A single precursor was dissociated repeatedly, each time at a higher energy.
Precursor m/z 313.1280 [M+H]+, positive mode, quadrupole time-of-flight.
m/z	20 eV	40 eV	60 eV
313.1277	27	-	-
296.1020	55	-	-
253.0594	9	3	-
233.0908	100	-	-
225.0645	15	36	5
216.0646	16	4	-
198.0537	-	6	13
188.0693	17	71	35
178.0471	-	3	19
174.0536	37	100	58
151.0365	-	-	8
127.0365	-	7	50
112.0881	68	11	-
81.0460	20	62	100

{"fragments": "296.1020 C14H13F3N3O+, 233.0908 C10H12F3N2O+, 225.0645 C11H8F3N2+, 216.0646 C10H9F3NO+, 198.0537 C10H7F3N+, 188.0693 C9H9F3N+, 174.0536 C8H7F3N+, 112.0881 C5H10N3+", "formula": "C14H15F3N4O", "smiles": "CN(Cc1c[nH]cn1)C(=O)C(N)c1cccc(C(F)(F)F)c1"}
